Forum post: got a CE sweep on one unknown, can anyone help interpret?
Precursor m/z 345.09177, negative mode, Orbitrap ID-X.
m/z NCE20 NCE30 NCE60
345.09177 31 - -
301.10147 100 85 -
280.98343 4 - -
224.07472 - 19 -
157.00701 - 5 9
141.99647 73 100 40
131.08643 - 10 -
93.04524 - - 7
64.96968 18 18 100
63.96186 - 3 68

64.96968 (HO2S-) becomes the base peak at high energy, while 301.10147 (C16H17N2O2S-) holds that role at low energy.
Which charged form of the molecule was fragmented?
[M-H]-
What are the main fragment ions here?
301.10147 C16H17N2O2S-; 224.07472 C11H14NO2S-; 141.99647 C5H4NO2S-; 64.96968 HO2S-; 63.96186 O2S-
Anyone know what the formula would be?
C17H18N2O4S
Inferred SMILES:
O=C(O)c1cncc(S(=O)(=O)N2CCC(Cc3ccccc3)C2)c1
